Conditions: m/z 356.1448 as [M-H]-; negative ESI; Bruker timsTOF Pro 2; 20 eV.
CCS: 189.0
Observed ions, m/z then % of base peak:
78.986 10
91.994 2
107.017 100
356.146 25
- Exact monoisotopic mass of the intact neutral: 357.1522
- Loss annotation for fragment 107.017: C13H16FN3O
- What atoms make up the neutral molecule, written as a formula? C16H24FN3O3S
- SMILES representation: CC(C(=O)NCCN1CCN(c2ccc(F)cc2)CC1)S(C)(=O)=O
- Proposed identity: N-{2-[4-(4-fluorophenyl)piperazin-1-yl]ethyl}-2-methanesulfonylpropanamide
